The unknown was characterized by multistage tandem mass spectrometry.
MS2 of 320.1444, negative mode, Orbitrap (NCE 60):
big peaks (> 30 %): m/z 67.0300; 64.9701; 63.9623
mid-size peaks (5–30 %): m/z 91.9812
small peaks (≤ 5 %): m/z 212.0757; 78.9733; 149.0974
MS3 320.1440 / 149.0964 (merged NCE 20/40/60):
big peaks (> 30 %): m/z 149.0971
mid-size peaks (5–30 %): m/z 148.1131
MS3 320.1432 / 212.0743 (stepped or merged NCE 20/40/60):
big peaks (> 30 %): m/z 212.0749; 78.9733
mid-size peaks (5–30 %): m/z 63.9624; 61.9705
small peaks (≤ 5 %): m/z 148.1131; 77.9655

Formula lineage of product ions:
C16H22N3O2S-, minus C6H8N2 gives C10H14NO2S-
- What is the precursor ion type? [M-H]-
- Which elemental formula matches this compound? C16H23N3O2S
- Connectivity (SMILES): Cc1cc(C)c(C)c(S(=O)(=O)NCCCn2ccnc2)c1C
